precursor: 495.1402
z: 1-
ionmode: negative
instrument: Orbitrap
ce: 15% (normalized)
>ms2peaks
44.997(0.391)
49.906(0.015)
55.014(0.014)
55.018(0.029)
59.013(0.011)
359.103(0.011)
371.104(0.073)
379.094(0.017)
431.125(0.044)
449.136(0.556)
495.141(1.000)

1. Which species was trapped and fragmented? [M+HCOO]-
2. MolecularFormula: C23H27ClO7
3. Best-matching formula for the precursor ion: C24H28ClO9-
4. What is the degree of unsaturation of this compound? 10
5. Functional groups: alcohol; benzene ring; aryl chloride
6. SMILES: OCC1OC(c2ccc(Cl)c(Cc3ccc(OC4CCOC4)cc3)c2)C(O)C(O)C1O
7. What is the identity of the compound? Empagliflozin
